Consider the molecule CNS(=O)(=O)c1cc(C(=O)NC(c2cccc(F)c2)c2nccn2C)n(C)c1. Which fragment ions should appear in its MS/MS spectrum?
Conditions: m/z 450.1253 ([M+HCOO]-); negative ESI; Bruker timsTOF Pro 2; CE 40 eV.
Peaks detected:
**LARGE, >30%** 120.0261, 173.0387
**MEDIUM, 5-30%** 230.0732, 404.1162, 405.1291
**SMALL, <5%** 92.9973, 202.0787, 404.1406
